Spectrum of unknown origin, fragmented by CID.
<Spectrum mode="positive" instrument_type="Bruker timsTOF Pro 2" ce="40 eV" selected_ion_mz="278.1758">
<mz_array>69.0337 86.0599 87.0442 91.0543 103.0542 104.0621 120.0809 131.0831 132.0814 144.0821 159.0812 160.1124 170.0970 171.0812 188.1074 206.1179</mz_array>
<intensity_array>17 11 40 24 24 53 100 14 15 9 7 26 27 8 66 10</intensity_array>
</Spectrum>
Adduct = [M+H]+
Formula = C16H23NO3
Smiles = CC1(C)COC(c2ccccc2)CN1CCCC(=O)O
Name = 4-(5,5-dimethyl-2-phenylmorpholin-4-yl)butanoic acid
